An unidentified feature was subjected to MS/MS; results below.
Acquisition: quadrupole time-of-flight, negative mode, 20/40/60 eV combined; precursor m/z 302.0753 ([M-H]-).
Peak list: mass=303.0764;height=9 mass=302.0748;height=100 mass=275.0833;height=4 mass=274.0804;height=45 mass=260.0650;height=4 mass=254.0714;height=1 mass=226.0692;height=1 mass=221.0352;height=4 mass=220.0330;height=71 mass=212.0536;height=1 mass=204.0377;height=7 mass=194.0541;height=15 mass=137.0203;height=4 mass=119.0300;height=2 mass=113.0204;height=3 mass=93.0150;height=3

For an [M-H]- ion, the uncharged species has mass 302.0753 + 1.0073 = 303.0826 Da.
We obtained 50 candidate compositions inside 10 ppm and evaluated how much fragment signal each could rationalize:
C10H17N5O2S2 +0.7 ppm, 91%
C15H11F2N3O2 +2.1 ppm, 93%
C7H18FN5O3S2 -3.1 ppm, 91%
C13H16F2NO3P -3.3 ppm, 92%
C8H8F3N9O +7.2 ppm, 93%
Fragment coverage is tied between C15H11F2N3O2 and C8H8F3N9O; the assignment is C15H11F2N3O2 (+2.1 ppm, RDBE 11).
Can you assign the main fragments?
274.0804 C14H10F2N3O-, loss of carbon monoxide (CO)
260.0650 C13H8F2N3O-, loss of C2H2O
220.0330 C10H4F2N3O-, loss of C5H6O
204.0377 C10H4F2N3-, loss of C5H6O2
194.0541 C9H6F2N3-, loss of C6H4O2
Substructure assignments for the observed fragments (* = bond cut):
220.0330 *C(=O)Nc1cc(-c2c(F)cccc2F)[nH]n1
194.0541 *Nc1cc(-c2c(F)cccc2F)[nH]n1
Hence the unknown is c1(C(=O)Nc2cc(-c3c(F)cccc3F)[nH]n2)ccoc1C, corresponding to C15H11F2N3O2.
